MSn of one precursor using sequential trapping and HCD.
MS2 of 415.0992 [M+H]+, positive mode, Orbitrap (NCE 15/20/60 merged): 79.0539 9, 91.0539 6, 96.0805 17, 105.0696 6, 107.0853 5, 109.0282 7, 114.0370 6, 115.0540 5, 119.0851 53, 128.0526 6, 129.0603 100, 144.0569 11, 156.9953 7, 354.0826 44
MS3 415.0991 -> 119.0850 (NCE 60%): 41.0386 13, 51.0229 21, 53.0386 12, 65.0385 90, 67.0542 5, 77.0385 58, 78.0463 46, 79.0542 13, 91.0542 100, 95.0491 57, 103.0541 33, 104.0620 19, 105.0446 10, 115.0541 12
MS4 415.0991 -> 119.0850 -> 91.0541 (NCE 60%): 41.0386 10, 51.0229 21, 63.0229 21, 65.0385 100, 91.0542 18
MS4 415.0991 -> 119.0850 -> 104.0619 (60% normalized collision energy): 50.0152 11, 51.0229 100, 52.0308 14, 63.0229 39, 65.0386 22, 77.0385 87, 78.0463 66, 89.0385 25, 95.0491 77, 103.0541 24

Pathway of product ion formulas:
C17H23N2O6S2+ -(C8H12N2O6S2)-> C9H11+ -(C2H4)-> C7H7+
C17H23N2O6S2+ -(C8H12N2O6S2)-> C9H11+ -(CH3)-> C8H8+
1. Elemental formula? C17H22N2O6S2
2. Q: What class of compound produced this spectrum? Benzene and substituted derivatives
3. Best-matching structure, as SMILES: CC1(C)SCCN(S(=O)(=O)c2ccc(OCC#CCO)cc2)C1C(=O)NO
4. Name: Apratastat
